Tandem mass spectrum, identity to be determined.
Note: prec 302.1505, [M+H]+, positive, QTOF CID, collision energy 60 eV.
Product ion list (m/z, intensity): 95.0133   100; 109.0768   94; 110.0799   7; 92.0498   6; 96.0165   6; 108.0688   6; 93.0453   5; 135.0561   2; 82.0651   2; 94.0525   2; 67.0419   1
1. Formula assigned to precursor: C16H20N3O3+
2. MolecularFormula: C16H19N3O3
3. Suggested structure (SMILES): Cc1cc(NC(=O)C(NC(=O)c2ccco2)C(C)C)ccn1
